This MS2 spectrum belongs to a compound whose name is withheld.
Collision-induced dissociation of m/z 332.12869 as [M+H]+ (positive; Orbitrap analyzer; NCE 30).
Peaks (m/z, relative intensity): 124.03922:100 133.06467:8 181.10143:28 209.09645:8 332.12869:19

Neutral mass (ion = [M+H]+): 332.12869 - 1.0073 = 331.1214 Da.
My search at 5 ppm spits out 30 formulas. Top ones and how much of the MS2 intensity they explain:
C13H19ClFN5O2 +0.9 ppm, 100%
C21H17NO3 +1.7 ppm, 100%
C18H18FNO4 -1.7 ppm, 100%
C11H15F2N7O3 +2.9 ppm, 100%
C15H18N5O2P +4.8 ppm, 100%
Fragment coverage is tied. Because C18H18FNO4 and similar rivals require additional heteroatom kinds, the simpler C21H17NO3 is chosen (+1.7 ppm; RDBE 14).
Key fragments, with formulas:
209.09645 C15H13O+, loss of C6H5NO2
181.10143 C14H13+, loss of C7H5NO3
133.06467 C9H9O+, loss of C12H9NO2
124.03922 C6H6NO2+, loss of C15H12O
Which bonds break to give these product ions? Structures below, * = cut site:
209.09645 *C(C(=O)c1ccc(C)cc1)c1ccccc1
133.06467 *C(*)C(=O)c1ccc(C)cc1
124.03922 *OC(=O)c1ccncc1
Structure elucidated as Cc1ccc(C(=O)C(OC(=O)c2ccncc2)c2ccccc2)cc1; its formula is C21H17NO3.
